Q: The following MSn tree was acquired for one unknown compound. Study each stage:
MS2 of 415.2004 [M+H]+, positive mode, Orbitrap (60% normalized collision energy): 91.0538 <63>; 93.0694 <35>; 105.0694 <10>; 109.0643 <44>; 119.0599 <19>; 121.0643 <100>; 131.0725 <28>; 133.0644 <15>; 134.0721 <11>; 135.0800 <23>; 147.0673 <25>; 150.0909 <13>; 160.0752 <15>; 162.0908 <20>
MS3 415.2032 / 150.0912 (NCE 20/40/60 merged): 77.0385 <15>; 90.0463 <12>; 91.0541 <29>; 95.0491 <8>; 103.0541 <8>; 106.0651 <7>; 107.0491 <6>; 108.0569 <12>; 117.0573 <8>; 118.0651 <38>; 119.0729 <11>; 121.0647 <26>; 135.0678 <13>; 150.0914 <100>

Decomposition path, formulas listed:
C26H27N2O3+, minus C17H15NO2 gives C9H12NO+
Q: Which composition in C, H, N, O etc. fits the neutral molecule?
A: C26H26N2O3
Q: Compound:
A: N-[2-(1H-indol-3-yl)-2-(4-methoxyphenyl)ethyl]-2-(3-methylphenoxy)acetamide
Q: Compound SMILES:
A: COc1ccc(C(CNC(=O)COc2cccc(C)c2)c2c[nH]c3ccccc23)cc1
